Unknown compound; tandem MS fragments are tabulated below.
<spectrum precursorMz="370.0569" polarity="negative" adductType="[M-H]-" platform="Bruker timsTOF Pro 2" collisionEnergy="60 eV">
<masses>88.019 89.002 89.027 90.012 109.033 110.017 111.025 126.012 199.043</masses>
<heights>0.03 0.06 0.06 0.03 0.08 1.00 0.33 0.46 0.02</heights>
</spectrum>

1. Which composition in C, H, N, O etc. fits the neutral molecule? C16H15F2NO5S
2. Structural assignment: O=C(O)CCCOc1ccc(S(=O)(=O)Nc2ccccc2F)cc1F
